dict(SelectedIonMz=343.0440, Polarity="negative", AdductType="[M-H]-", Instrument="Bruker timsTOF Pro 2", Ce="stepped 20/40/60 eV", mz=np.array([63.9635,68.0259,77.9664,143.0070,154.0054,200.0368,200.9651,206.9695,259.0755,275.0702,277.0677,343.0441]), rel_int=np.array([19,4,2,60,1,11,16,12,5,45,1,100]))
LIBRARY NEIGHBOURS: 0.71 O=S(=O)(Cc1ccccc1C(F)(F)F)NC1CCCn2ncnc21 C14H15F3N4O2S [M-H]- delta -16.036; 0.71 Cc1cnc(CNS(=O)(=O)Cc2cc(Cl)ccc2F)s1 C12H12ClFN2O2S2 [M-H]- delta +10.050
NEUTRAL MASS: 344.0510
FORMULA: C13H14ClFN4O2S
PRECURSOR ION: C13H13ClFN4O2S-
GROUPS: sulfonamide, benzene ring, aryl fluoride, aryl chloride
NAME: 1-(5-chloro-2-fluorophenyl)-N-{5H,6H,7H,8H-[1,2,4]triazolo[1,5-a]pyridin-8-yl}methanesulfonamide
SMILES: O=S(=O)(Cc1cc(Cl)ccc1F)NC1CCCn2ncnc21
